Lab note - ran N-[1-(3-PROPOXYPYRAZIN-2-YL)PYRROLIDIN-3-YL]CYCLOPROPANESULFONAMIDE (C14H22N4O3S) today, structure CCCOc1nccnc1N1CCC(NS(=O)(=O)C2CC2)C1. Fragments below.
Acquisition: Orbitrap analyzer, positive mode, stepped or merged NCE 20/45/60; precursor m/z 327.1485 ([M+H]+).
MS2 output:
68.049(3),
69.044(4),
97.039(7),
119.060(3),
124.050(20),
125.058(5),
135.055(5),
136.050(6),
147.055(8),
162.066(5),
163.074(7),
164.082(44),
166.098(4),
206.129(4),
285.102(26),
327.149(100)
